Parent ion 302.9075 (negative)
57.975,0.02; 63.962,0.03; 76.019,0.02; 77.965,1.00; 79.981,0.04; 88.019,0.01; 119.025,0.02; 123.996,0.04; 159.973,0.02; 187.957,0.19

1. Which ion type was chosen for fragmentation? [M-H]-
2. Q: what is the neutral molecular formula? C6H6Cl2N2O4S2
3. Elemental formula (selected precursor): C6H5Cl2N2O4S2-
4. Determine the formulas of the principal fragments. 187.957 C6H3ClNO2S-; 79.981 H2NO2S-; 77.965 NO2S-
5. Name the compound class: Benzenoids > Benzene and substituted derivatives > Benzenesulfonamides
6. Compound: dichlorphenamide
7. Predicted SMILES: NS(=O)(=O)c1cc(Cl)c(Cl)c(S(N)(=O)=O)c1
8. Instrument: Orbitrap ID-X
9. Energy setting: NCE 60%
